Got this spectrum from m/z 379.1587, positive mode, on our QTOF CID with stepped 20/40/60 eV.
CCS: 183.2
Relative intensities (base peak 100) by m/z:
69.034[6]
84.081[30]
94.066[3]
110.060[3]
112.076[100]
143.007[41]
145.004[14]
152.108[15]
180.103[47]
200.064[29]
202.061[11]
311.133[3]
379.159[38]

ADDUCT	[M+H]+
NEUTRAL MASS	378.1510
PRECURSOR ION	C20H25ClFN2O2+
FRAGMENTS	311.133 C16H21ClFN2O+; 200.064 C10H12ClFN+; 180.103 C10H14NO2+; 143.007 C7H5ClF+; 112.076 C6H10NO+; 84.081 C5H10N+; 69.034 C4H5O+
DIAGNOSTIC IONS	84.081 = tetrahydropyridinium (piperidine type)
FORMULA	C20H24ClFN2O2
RDBE	9
GROUPS	amide; benzene ring; piperidine; aryl fluoride; aryl chloride
SMILES	O=C(C1CC1)N1CCC(C(=O)N(Cc2c(F)cccc2Cl)C2CC2)CC1
